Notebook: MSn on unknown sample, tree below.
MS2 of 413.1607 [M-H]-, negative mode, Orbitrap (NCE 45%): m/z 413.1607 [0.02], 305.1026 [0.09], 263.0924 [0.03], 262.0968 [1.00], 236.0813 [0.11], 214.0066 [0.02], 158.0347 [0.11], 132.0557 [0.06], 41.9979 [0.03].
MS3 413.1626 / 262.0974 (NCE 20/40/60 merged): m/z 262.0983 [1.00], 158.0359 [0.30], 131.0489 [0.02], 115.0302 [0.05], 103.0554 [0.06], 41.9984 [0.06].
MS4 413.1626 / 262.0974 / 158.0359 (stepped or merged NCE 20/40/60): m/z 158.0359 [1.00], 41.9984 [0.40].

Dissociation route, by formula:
C24H21N4O3-, minus C8H9NO2 gives C16H12N3O-, minus C8H8 gives C8H4N3O-
formula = C24H22N4O3
smiles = CC(NC(=O)OCc1ccccc1)c1ccc(C(=O)Nc2ccnc3[nH]ccc23)cc1
